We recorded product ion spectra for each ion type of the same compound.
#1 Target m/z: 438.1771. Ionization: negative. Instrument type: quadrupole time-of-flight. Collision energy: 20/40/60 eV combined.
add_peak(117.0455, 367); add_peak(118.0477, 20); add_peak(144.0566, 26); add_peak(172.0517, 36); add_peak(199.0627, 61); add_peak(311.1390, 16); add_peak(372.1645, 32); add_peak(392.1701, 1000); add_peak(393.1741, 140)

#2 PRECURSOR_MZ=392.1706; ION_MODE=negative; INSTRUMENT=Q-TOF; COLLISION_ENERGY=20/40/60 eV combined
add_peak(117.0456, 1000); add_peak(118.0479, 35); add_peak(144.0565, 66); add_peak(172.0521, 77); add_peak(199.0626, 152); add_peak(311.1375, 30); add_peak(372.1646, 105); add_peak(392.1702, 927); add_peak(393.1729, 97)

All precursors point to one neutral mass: 393.1789 from 438.1771 as [M+HCOO]-, 393.1779 from 392.1706 as [M-H]-.
- Write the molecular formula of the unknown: C19H22F3N5O
- Major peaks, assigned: from the [M-H]- precursor, 372.1646 C19H20F2N5O-; 199.0626 C10H7N4O-; 144.0565 C8H6N3-
- 2D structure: O=C(NCc1ncnn1-c1ccccc1)N1CCC(C(F)(F)F)C2(CCC2)C1
- Exam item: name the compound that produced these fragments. N-[(1-phenyl-1H-1,2,4-triazol-5-yl)methyl]-9-(trifluoromethyl)-6-azaspiro[3.5]nonane-6-carboxamide
